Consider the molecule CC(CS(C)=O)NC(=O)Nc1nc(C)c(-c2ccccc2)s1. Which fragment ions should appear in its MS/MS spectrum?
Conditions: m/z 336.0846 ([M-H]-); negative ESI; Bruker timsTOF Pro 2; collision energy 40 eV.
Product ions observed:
{"x": [214.044,189.049,188.041,174.025,148.022,146.019,123.028,65.015],
 "I": [4,100,39,5,24,22,48,10]}
CCS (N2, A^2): 185.4
